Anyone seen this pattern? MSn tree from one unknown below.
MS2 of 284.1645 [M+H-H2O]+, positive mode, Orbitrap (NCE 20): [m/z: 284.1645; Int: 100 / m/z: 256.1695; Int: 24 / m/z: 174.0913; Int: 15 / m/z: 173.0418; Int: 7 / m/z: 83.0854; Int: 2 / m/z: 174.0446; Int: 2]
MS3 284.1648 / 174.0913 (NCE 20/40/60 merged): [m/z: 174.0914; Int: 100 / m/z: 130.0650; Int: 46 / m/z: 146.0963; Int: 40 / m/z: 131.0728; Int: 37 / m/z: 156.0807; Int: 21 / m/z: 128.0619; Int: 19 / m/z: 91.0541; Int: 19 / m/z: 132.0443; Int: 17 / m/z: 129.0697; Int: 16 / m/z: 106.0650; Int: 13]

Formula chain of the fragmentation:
C18H22NO2+, minus C7H10O gives C11H12NO+
Composition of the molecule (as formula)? C18H23NO3. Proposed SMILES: O=C(O)C1CCCCC1C(=O)Nc1cccc2c1CCCC2.
